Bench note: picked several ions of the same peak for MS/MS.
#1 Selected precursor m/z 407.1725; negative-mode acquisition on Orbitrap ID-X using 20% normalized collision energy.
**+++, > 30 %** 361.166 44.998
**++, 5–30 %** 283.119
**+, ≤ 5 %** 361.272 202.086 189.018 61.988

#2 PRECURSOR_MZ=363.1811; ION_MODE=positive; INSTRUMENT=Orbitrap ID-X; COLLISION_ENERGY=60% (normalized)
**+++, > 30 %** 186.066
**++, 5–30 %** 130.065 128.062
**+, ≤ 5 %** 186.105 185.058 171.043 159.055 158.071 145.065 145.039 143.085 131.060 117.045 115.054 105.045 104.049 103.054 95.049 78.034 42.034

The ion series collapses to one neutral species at 362.1743 from 407.1725 as [M+HCOO]-; 362.1738 from 363.1811 as [M+H]+.
Q: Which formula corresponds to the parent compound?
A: C21H22N4O2
Q: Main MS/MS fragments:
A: from the [M+HCOO]- precursor, 361.166 C21H21N4O2-, 283.119 C15H15N4O2-
Q: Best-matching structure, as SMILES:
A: Cn1cc(C(=O)NCC2(C(O)c3ccccc3)CC2)c(-c2cccnc2)n1
